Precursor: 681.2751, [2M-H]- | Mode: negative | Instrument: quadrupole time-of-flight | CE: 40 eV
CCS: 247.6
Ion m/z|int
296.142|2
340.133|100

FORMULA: C15H23N3O4S
PRECURSOR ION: C30H45N6O8S2-
FRAGMENTS: 340.133 C15H22N3O4S-
